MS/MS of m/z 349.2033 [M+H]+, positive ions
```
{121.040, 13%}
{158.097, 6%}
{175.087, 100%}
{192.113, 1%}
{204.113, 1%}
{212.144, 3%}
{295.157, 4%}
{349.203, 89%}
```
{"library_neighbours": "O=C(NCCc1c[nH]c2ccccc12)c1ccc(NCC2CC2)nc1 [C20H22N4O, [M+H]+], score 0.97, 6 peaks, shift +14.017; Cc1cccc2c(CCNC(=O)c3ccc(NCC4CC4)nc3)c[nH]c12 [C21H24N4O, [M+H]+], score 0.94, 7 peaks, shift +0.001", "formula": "C21H24N4O", "name": "6-[(cyclopropylmethyl)amino]-N-[2-(6-methyl-1H-indol-3-yl)ethyl]pyridine-3-carboxamide", "smiles": "Cc1ccc2c(CCNC(=O)c3ccc(NCC4CC4)nc3)c[nH]c2c1", "instrument": "Bruker timsTOF Pro 2", "collision_energy": "20 eV", "ccs": "186.9"}
